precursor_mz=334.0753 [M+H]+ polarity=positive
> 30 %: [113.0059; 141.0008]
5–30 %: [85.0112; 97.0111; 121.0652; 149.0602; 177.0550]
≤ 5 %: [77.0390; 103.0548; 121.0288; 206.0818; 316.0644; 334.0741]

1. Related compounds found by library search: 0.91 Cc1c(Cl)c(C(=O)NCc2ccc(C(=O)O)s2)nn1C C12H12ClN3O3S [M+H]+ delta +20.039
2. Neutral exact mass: 333.0671
3. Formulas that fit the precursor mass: C10H14F3NO8 (+2.6 ppm), C16H15NO5S (+2.8 ppm), C13H11N5O6 (-8.7 ppm), C12H8F5N5O (+9.4 ppm), C12H17FN3O3PS (-9.6 ppm); 77 CHNOPSFCl formulas within 10 ppm
4. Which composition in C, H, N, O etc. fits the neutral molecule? C16H15NO5S
5. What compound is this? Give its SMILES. CC1Oc2ccccc2OC1C(=O)NCc1ccc(C(=O)O)s1
6. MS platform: Bruker timsTOF Pro 2
7. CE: 20/40/60 eV combined
8. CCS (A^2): 177.5
